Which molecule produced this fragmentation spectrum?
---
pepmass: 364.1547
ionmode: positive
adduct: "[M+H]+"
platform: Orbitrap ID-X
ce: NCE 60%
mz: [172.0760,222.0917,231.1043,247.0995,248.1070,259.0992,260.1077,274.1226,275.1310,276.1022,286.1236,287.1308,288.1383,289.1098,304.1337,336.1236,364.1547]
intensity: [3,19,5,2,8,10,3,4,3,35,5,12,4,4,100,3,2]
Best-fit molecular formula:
C22H21NO4
Substance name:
methyl 2-(4-(chroman-6-yl)-2-methylquinolin-3-yl)-2-hydroxyacetate
Suggested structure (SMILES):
COC(=O)C(O)c1c(C)nc2ccccc2c1-c1ccc2c(c1)CCCO2
